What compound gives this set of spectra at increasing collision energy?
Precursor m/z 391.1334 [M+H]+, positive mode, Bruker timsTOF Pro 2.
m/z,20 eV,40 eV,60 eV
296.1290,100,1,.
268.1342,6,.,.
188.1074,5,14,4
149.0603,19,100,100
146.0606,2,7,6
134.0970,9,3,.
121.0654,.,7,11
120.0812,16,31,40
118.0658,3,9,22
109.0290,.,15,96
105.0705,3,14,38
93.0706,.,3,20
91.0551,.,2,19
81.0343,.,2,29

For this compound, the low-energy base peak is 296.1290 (C18H18NO3+) and the high-energy base peak is 149.0603 (C9H9O2+).
fragments	296.1290 C18H18NO3+; 188.1074 C12H14NO+; 149.0603 C9H9O2+; 121.0654 C8H9O+; 120.0812 C8H10N+; 118.0658 C8H8N+; 109.0290 C6H5O2+; 105.0705 C8H9+
formula	C19H22N2O5S
smiles	CNS(=O)(=O)Cc1ccccc1CNC(=O)C1Oc2ccccc2OC1C
